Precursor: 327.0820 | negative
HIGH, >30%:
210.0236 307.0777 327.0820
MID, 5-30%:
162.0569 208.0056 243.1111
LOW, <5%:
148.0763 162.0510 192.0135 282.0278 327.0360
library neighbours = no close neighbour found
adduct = [M-H]-
neutral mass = 328.0893
formula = C14H17FN2O4S
fragments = 307.0777 C14H15N2O4S-, 282.0278 C12H9FNO4S-, 148.0763 C9H10NO-
neutral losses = FH (hydrogen fluoride) to 307.0777
smiles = O=C1NCCc2ccc(S(=O)(=O)N3CC(F)CC3CO)cc21
name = 7-{[(2S,4S)-4-fluoro-2-(hydroxymethyl)pyrrolidin-1-yl]sulfonyl}-1,2,3,4-tetrahydroisoquinolin-1-one
instrument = Bruker timsTOF Pro 2
collision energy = 20 eV
ccs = 172.0
